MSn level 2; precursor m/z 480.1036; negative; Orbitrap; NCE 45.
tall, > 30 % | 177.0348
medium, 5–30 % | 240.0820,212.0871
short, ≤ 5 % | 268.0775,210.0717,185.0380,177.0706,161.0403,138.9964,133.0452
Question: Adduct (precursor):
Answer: [M-H]-
Question: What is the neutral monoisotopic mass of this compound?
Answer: 481.1108
Question: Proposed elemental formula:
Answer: C24H20FN3O5S
Question: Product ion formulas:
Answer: 133.0452 C9H6F-
Question: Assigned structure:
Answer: CCOC(=O)c1sc(N2C(=O)C(=O)C(=C(O)c3ccc(C)c(F)c3)C2c2cccnc2)nc1C
